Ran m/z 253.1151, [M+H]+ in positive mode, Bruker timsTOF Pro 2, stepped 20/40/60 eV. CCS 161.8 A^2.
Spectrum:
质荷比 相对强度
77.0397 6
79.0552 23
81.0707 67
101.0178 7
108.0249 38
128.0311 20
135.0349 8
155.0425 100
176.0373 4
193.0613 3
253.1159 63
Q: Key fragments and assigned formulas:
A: 155.0425 C7H5F2N2+; 108.0249 C6H3FN+; 81.0707 C6H9+
Q: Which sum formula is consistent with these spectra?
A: C13H14F2N2O
Q: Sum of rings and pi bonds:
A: 7
Q: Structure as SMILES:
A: N#Cc1cc(F)c(NC2CCC(O)CC2)c(F)c1
